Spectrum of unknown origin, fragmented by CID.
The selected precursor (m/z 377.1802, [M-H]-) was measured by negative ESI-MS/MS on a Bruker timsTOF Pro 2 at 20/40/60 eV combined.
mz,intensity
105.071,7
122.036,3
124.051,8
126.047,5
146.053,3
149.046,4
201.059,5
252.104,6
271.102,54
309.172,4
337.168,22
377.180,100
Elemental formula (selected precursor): C19H23F2N4O2-
Identify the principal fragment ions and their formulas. 337.168 C19H21N4O2-, 309.172 C18H21N4O-, 271.102 C11H13F2N4O2-, 201.059 C7H7F2N4O-, 149.046 C6H5N4O-, 126.047 C5H5FN3-, 124.051 C5H6N3O-, 105.071 C8H9-
Which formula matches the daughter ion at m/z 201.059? C7H7F2N4O-
Formula: C19H24F2N4O2
Double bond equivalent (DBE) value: 9
Key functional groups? alcohol, urea, benzene ring, piperidine, pyrazole
Enter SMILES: FC(F)c1c(NC(=O)N2CCC(O)(Cc3cccc(C)c3)CC2)cnn1C
